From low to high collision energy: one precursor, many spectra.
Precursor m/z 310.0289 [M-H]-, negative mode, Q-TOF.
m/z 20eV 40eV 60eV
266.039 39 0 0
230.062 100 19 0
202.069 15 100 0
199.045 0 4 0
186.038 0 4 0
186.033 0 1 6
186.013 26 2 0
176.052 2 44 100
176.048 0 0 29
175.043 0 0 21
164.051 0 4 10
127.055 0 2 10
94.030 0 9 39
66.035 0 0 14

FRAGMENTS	266.039 C13H10ClFNO2-, 230.062 C13H9FNO2-, 202.069 C12H9FNO-, 186.013 C8H6ClFNO-, 66.035 C4H4N-
FORMULA	C14H11ClFNO4
SMILES	Cc1cc(C(=O)NCc2ccc(C(=O)O)o2)c(Cl)cc1F
